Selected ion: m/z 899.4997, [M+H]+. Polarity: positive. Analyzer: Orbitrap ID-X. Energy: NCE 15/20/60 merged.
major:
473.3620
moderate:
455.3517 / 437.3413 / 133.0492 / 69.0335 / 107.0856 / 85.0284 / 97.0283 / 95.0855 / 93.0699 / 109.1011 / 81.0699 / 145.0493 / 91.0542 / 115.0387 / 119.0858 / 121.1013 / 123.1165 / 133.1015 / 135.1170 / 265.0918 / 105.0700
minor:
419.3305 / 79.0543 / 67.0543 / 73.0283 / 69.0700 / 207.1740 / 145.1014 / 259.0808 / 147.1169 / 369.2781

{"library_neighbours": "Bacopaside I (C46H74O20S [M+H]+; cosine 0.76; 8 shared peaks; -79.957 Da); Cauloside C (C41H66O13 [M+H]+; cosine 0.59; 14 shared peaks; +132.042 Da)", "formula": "C46H74O17", "precursor_ion": "C46H75O17+", "rdbe": "10", "np_class": "Terpenoids; Triterpenoids", "groups": "alcohol, glycoside, steroid-type tetracycle", "smiles": "CC(C)=CC1COC23CC4(CO2)C(CCC2C5(C)CCC(OC6OCC(O)C(OC7OC(CO)C(O)C(O)C7O)C6OC6OC(CO)C(O)C6O)C(C)(C)C5CCC24C)C3C1(C)O", "name": "Bacopasaponin C", "reported_from": "Bacopa monnieri, Bacopa crenata"}
